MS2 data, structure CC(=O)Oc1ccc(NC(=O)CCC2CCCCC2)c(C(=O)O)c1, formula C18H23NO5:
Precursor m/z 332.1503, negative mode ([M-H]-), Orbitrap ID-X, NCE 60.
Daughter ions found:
INTENSE [above 30% of base peak]:
134.0240 [C7H4NO2-] 107.0370 [C6H5NO-]
MODERATE [5-30%]:
245.1410 150.0552 [C8H8NO2-] 137.0964 [C9H13O-]
FAINT [below 5%]:
288.1599 [C17H22NO3-] 108.0449 [C6H6NO-]
